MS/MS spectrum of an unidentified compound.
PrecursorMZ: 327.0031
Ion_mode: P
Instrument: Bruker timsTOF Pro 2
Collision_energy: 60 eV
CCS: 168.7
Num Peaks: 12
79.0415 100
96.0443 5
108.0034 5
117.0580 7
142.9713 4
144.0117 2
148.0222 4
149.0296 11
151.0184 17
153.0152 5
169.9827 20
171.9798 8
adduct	[M+H]+
formula	C13H11ClN2O2S2
smiles	O=S(=O)(c1cccnc1)N1CCSc2ccc(Cl)cc21
